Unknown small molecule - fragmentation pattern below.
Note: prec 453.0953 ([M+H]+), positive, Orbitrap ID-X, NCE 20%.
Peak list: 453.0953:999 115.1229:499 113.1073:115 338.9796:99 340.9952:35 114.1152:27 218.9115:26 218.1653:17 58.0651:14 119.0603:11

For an [M+H]+ ion, the uncharged species has mass 453.0953 - 1.0073 = 452.0880 Da.
The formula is C19H25BrN4O2S (-0.3 ppm, RDBE 9).
Explained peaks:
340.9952 C13H14BrN2O2S+, loss of C6H12N2
338.9796 C13H12BrN2O2S+, loss of C6H14N2
115.1229 C6H15N2+, loss of C13H11BrN2O2S
113.1073 C6H13N2+, loss of C13H13BrN2O2S
Q: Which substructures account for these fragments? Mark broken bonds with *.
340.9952 *C(CNS(=O)(=O)c1ccc(Br)cc1)c1cccnc1
338.9796 *C(CNS(=O)(=O)c1ccc(Br)cc1)c1cccnc1
115.1229 *N1CCN(CC)CC1
113.1073 *N1CCN(CC)CC1
Output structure CCN1CCN(C(CNS(=O)(=O)c2ccc(Br)cc2)c2cccnc2)CC1, formula C19H25BrN4O2S.
